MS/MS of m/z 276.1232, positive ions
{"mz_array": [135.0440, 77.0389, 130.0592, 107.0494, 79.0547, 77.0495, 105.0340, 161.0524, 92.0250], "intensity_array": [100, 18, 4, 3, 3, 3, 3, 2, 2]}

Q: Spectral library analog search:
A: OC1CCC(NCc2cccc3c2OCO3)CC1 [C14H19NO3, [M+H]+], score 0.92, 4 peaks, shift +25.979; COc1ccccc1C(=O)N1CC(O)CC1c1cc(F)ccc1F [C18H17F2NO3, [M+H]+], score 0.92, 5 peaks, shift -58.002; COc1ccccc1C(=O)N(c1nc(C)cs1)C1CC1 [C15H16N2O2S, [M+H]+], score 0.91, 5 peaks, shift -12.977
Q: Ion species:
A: [M+H-H2O]+
Q: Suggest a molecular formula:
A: C15H19NO5
Q: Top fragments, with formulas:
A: 135.0440 C8H7O2+, 107.0494 C7H7O+, 77.0389 C6H5+
Q: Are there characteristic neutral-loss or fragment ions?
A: 135.0440 = methylenedioxybenzyl or methoxybenzoyl; 105.0340 = benzoyl; 77.0389 = phenyl
Q: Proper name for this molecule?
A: 4-{[(2-methoxyphenyl)formamido]methyl}oxane-4-carboxylic acid
Q: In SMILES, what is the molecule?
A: COc1ccccc1C(=O)NCC1(C(=O)O)CCOCC1
Q: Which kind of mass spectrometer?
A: Bruker timsTOF Pro 2
Q: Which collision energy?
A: 40 eV
Q: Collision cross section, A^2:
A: 161.8
